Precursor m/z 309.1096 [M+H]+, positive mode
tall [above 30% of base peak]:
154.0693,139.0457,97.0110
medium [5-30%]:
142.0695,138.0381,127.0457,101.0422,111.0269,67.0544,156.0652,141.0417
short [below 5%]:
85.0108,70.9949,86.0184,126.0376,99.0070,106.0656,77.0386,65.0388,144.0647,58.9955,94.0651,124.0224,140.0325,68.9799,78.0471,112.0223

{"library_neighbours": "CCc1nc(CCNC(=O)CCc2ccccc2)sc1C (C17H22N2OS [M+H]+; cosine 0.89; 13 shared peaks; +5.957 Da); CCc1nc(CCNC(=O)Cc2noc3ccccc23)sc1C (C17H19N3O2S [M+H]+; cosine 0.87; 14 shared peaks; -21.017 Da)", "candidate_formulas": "C15H20N2OS2 (+2.0 ppm), C12H16ClF3N4 (+2.5 ppm), C9H14F2N6O4 (-6.9 ppm), C15H17FN2O2S (+9.2 ppm); 54 CHNOPSFCl formulas within 10 ppm", "formula": "C15H20N2OS2", "fragments": "154.0693 C8H12NS+, 139.0457 C7H9NS+, 97.0110 C5H5S+", "groups": "amide; thiophene; thiazole", "smiles": "c1cc(CCC(=O)NCCc2nc(CC)c(C)s2)cs1", "name": "N-[2-(4-ethyl-5-methyl-1,3-thiazol-2-yl)ethyl]-3-(thiophen-3-yl)propanamide", "instrument": "Bruker timsTOF Pro 2", "collision_energy": "60 eV", "ccs": "167.0"}
